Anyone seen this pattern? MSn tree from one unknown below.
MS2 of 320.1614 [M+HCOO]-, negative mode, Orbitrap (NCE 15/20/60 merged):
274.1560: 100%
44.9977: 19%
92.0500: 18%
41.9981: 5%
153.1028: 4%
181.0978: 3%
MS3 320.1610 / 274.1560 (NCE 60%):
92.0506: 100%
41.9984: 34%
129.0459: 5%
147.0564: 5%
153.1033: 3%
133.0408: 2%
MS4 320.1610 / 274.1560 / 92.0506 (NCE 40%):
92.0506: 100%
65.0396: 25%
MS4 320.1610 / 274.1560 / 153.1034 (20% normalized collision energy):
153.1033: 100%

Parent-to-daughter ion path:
C16H22N3O4-, minus CH2O2 gives C15H20N3O2-, minus C9H14N2O2 gives C6H6N-
C16H22N3O4-, minus CH2O2 gives C15H20N3O2-, minus C7H7NO gives C8H13N2O-
formula	C15H21N3O2
smiles	Cc1ncccc1C(=O)NCC(=O)NC1CCCCC1
